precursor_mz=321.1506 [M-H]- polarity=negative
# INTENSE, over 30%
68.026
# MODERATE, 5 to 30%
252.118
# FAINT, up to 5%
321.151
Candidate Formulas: C14H22N6OS (+0.9 ppm), C13H24ClFN4O2 (+2.2 ppm), C11H23FN6O2S (-2.6 ppm), C14H19FN6O2 (+7.8 ppm); 35 CHNOPSFCl formulas within 10 ppm
Formula: C14H22N6OS
Smiles: CCCc1nc(NC(=O)N(C)CCn2cnnc2)sc1CC
Instrument: Bruker timsTOF Pro 2
Collision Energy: 20/40/60 eV combined
Ccs: 184.2
